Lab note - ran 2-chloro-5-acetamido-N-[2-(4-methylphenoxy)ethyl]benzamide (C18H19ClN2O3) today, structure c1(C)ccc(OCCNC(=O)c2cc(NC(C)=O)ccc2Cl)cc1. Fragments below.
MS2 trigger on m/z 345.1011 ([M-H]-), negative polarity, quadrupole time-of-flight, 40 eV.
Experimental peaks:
{"msms": [[106.043, 0.029], [107.051, 1.000], [159.056, 0.036], [165.022, 0.038], [193.016, 0.113], [195.033, 0.379], [207.034, 0.360], [237.044, 0.488]]}
